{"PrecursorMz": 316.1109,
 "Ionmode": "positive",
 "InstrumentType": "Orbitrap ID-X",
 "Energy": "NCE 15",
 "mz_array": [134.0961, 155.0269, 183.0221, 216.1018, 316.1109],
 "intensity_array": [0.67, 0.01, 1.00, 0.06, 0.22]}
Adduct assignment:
[M+H]+
Formula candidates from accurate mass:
C16H17N3O2S (-1.7 ppm), C9H17N9S2 (-3.8 ppm), C12H20ClF2NO4 (-4.0 ppm); 24 CHNOPSFCl formulas within 5 ppm
What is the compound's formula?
C16H17N3O2S
Write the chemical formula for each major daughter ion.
216.1018 C13H14NO2+; 183.0221 C7H7N2O2S+; 134.0961 C9H12N+
What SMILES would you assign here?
Cc1ccc(N2CC(C(=O)Nc3nccs3)CC2=O)c(C)c1
Name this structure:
1-(2,4-dimethylphenyl)-5-oxo-N-(1,3-thiazol-2-yl)pyrrolidine-3-carboxamide
